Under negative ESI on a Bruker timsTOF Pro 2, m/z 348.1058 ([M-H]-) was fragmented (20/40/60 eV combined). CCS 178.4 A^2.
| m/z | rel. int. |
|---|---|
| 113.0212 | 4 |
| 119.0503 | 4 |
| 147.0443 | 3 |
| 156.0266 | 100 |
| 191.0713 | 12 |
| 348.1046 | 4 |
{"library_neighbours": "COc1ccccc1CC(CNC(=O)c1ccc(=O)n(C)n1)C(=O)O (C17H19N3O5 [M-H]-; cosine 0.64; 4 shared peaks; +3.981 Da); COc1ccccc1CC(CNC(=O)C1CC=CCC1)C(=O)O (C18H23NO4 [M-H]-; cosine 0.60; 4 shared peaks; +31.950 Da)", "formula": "C18H17F2NO4", "rdbe": "10", "smiles": "COC(=O)C(CNC(=O)c1ccc(F)c(F)c1)Cc1ccc(O)cc1"}
